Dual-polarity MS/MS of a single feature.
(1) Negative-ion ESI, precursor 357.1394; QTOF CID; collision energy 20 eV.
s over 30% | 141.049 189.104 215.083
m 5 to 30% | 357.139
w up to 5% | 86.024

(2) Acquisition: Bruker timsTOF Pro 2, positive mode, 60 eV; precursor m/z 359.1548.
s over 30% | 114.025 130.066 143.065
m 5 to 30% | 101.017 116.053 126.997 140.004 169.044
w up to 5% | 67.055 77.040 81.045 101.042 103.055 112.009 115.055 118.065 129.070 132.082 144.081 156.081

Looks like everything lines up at 358.1467 from 357.1394 as [M-H]-, 358.1475 from 359.1548 as [M+H]+ neutral.
{"formula": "C18H22N4O2S", "fragments": "from the [M-H]- precursor, 215.083 C12H11N2O2-; 189.104 C11H13N2O-; 141.049 C6H9N2S-", "smiles": "C(C)Cc1cnc(NC(=O)NC(CO)Cc2c[nH]c3ccccc23)s1"}
